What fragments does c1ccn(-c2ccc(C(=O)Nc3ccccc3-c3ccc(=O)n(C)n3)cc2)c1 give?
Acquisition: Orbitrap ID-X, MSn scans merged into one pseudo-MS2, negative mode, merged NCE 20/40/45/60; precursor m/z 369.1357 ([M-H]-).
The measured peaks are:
**abundant, above 30% of base peak** 369.1339, 93.0342, 226.0612, 198.0662, 155.0369, 183.0315, 142.0652
**less abundant, 5-30%** 66.0345
